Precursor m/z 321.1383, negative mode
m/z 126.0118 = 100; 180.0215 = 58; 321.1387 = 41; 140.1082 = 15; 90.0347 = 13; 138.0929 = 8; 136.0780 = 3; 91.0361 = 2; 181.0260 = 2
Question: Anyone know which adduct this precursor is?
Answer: [M-H]-
Question: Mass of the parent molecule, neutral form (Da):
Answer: 322.1448
Question: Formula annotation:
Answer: C17H23ClN2O2
Question: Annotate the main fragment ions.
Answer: 180.0215 C9H7ClNO-, 140.1082 C8H14NO-, 138.0929 C8H12NO-, 126.0118 C6H5ClN-, 90.0347 C6H4N-
Question: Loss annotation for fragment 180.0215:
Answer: C8H15NO
Question: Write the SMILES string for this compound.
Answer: C(=O)(CCN1CCCCC1C1(O)CC1)Nc1ccccc1Cl
Question: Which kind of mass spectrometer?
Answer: Bruker timsTOF Pro 2
Question: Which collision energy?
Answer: stepped 20/40/60 eV
Question: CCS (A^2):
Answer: 178.5
